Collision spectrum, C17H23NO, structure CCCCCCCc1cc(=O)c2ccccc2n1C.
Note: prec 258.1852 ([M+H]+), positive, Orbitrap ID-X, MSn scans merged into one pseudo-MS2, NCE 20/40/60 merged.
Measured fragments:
103.0541 13
130.0651 10 C9H8N+
131.0491 16
132.0569 12
158.0600 17 C10H8NO+
173.0836 95 C11H11NO+
186.0914 19 C12H12NO+
258.1852 100 C17H24NO+
